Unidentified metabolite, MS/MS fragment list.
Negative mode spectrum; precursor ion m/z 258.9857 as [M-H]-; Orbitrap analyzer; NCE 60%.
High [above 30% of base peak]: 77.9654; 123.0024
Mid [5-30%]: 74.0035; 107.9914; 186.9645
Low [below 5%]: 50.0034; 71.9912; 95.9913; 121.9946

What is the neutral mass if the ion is [M-H]-? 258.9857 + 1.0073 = 259.9930 Da.
Searched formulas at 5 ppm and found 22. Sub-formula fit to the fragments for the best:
C6H2F2N6O2S +0.7 ppm, 72%
C7H6FN4O2PS -1.3 ppm, 100%
C8H8N2O4S2 +1.6 ppm, 100%
C11H5ClN4S +2.4 ppm, 41%
C9H4N6S2 -3.5 ppm, 41%
Tie-break: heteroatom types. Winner C8H8N2O4S2 (+1.6 ppm, RDBE 6); runner-up C7H6FN4O2PS needs more element kinds.
Proposed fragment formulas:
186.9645 C5H3N2O2S2-, loss of C3H4O2
107.9914 C5H2NS-, loss of C3H5NO4S
77.9654 NO2S-, loss of C8H7NO2S
Here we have 3-[(2-Cyanothiophen-3-yl)sulfonylamino]propanoic acid, C8H8N2O4S2, whose SMILES is N#Cc1sccc1S(=O)(=O)NCCC(=O)O.
